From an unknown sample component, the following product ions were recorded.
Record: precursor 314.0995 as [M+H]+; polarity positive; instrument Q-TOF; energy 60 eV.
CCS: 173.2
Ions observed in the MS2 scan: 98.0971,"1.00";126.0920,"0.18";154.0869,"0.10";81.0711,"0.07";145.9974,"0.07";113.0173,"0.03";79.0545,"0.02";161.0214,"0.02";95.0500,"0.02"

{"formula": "C13H19N3O2S2", "groups": "amide, lactam, thioether, thiazole", "smiles": "CSc1sc(NC(=O)CN2CCCCCC2=O)nc1C"}
